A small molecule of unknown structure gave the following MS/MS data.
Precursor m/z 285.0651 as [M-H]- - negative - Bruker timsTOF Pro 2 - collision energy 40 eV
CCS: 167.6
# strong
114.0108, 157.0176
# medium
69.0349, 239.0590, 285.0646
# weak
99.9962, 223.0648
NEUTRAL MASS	286.0720
PRECURSOR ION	C12H14ClN2O4-
FRAGMENTS	239.0590 C11H12ClN2O2-, 157.0176 C6H6ClN2O-, 114.0108 C5H5ClN-, 69.0349 C4H5O-
NEUTRAL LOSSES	CH2O2 (formic acid (or H2O + CO)) to 239.0590
FORMULA	C12H15ClN2O4
RDBE	6
GROUPS	carboxylic acid; amide; alcohol; piperidine; aryl chloride
SMILES	Cn1cc(Cl)cc1C(=O)N1CCC(O)(C(=O)O)CC1
